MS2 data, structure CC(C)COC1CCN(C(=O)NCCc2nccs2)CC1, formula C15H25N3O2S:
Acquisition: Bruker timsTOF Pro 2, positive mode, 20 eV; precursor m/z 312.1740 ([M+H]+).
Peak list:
m/z;RelativeIntensity;assignment
84.081;11;C5H10N+
112.022;4;C5H6NS+
128.071;3;C6H10NO2+
155.028;100;C6H7N2OS+
158.154;77;C9H20NO+
312.175;14;C15H26N3O2S+
Ion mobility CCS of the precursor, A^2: 181.3
